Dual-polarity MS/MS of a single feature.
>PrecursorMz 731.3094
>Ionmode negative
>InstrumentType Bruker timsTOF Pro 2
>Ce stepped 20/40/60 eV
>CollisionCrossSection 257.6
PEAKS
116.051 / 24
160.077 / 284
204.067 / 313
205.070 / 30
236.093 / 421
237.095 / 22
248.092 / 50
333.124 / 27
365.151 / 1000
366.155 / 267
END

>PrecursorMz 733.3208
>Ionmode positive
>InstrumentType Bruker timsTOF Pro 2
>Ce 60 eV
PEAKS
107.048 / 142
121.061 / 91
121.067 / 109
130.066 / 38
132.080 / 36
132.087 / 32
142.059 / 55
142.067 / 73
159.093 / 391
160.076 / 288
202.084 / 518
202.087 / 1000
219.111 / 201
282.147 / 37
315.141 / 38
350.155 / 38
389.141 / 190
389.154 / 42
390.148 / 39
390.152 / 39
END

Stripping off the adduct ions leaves 366.1583 from 731.3094 as [2M-H]-; 366.1568 from 733.3208 as [2M+H]+.
{"formula": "C21H22N2O4", "fragments": "from the [2M-H]- precursor, 365.151 C21H21N2O4-; 248.092 C13H14NO4-; 236.093 C12H14NO4-; 204.067 C11H10NO3-; 160.077 C10H10NO-", "smiles": "Oc1ccccc1CCC(=O)NC(Cc1c[nH]c2ccccc12)C(=O)OC", "name": "methyl (2S)-2-[3-(2-hydroxyphenyl)propanamido]-3-(1H-indol-3-yl)propanoate"}
